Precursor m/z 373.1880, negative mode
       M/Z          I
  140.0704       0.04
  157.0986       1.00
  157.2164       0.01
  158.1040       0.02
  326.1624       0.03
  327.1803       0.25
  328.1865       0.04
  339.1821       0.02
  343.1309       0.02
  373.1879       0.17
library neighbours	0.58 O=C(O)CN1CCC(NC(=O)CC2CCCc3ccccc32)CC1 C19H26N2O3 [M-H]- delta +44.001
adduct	[M+HCOO]-
formula	C18H24N4O2
precursor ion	C19H25N4O4-
fragments	327.1803 C18H23N4O2-; 157.0986 C7H13N2O2-; 140.0704 C7H10NO2-
smiles	O=C(NCCc1ccc(-n2cccn2)cc1)NCC1CCCC1O
instrument	Bruker timsTOF Pro 2
collision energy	stepped 20/40/60 eV
ccs	191.5
